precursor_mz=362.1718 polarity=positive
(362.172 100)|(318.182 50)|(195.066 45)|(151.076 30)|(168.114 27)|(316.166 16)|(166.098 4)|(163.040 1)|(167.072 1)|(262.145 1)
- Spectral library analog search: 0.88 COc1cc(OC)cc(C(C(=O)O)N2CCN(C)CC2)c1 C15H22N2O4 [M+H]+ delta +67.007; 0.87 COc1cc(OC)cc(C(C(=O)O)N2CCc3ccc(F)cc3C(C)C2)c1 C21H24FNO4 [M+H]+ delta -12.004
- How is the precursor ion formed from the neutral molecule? [M+H]+
- What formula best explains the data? C18H23N3O5
- For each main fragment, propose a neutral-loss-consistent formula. 318.182 C17H24N3O3+, 316.166 C17H22N3O3+, 195.066 C10H11O4+, 168.114 C8H14N3O+, 151.076 C9H11O2+
- Enter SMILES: COc1cc(OC)cc(C(C(=O)O)N2CCCC(c3nc(C)no3)C2)c1
- Which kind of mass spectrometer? Bruker timsTOF Pro 2
- Collision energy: 20 eV
- Collision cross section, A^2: 192.3
